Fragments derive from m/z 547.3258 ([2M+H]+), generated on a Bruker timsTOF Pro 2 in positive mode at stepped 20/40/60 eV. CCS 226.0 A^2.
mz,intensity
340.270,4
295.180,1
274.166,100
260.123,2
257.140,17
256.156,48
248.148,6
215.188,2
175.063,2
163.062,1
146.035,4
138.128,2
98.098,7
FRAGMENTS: 274.166 C14H20N5O+, 257.140 C14H17N4O+, 256.156 C14H18N5+, 248.148 C12H18N5O+, 98.098 C6H12N+
FORMULA: C14H19N5O
RDBE: 8
GROUPS: amide; primary amine; piperidine; imidazole; pyrimidine
SMILES: CC1CCCN(C(=O)c2cn3cccnc3n2)C1CN
